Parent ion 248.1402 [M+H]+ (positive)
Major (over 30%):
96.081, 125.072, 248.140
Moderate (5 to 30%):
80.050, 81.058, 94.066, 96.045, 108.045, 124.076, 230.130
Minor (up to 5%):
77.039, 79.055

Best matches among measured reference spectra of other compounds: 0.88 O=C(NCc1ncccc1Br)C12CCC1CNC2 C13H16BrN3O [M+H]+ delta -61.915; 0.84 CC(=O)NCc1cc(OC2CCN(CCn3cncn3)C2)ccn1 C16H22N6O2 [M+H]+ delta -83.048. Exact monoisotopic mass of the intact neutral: 247.1321. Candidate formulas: C11H22NO3P (-3.3 ppm), C13H17N3O2 (+3.4 ppm), C8H18ClN7 (+6.9 ppm), C8H17F4N3O (+8.7 ppm); 6 CHNOPSFCl formulas within 10 ppm. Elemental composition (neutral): C13H17N3O2. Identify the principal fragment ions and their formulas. 125.072 C6H9N2O+; 96.081 C6H10N+; 94.066 C6H8N+. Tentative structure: c1(O)cncc(CNC(=O)C23CCC2CNC3)c1. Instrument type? Bruker timsTOF Pro 2. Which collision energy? stepped 20/40/60 eV. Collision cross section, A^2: 165.2.
